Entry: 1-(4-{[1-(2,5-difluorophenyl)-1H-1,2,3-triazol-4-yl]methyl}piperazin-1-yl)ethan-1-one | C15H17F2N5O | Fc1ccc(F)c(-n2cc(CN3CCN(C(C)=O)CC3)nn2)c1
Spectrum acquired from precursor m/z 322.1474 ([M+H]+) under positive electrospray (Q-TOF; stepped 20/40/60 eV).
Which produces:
86.0601 24 C4H8NO+ / 87.0917 24 C4H11N2+ / 99.0231 22 / 99.0918 42 C5H11N2+ / 112.0761 33 C6H10NO+ / 113.0201 23 C6H3F2+ / 123.0921 17 C7H11N2+ / 126.0342 51 / 129.1025 27 C6H13N2O+ / 140.0313 19 / 141.1028 97 C7H13N2O+ / 146.0406 43 / 166.0469 100 / 208.0811 51 / 294.1416 40 / 322.1474 36 C15H18F2N5O+
CCS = 178.0
